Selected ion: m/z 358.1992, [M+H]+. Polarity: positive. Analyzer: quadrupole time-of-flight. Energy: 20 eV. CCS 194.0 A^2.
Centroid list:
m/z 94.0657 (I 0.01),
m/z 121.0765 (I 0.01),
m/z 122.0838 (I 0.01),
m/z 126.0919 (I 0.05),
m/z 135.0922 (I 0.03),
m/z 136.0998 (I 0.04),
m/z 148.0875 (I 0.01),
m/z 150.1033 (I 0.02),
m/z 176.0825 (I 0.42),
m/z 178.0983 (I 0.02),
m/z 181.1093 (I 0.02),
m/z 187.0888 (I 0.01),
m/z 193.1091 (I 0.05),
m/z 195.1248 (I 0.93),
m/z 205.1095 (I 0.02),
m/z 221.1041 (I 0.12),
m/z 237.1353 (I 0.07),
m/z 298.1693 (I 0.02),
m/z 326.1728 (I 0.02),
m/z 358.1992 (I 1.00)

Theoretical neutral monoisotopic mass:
357.1913
Peak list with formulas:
195.1248 C9H15N4O+; 193.1091 C9H13N4O+; 176.0825 C9H10N3O+
Propose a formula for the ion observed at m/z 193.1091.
C9H13N4O+
Which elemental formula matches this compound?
C17H23N7O2
What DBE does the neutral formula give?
10
Best-matching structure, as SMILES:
COC1CN(Cc2cc(-c3cnn(C)c3C)no2)CC1c1cn(C)nn1
